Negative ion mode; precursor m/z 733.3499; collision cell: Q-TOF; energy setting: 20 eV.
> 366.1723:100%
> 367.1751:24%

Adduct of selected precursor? [2M-H]-
Write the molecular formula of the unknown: C22H25NO4
Proposed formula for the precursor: C44H49N2O8-
What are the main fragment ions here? 366.1723 C22H24NO4-
